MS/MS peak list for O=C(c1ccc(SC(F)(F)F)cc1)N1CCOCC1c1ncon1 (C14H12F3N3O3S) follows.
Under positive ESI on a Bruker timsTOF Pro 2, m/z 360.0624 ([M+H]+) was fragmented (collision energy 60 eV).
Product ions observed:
75.023, 10 [C6H3+] / 83.029, 9 / 95.029, 81 / 108.003, 43 / 127.002, 55 / 135.998, 100 / 137.993, 7 / 145.026, 34
156.993, 33 / 176.999, 37 / 204.993, 53 [C8H4F3OS+] / 205.007, 10
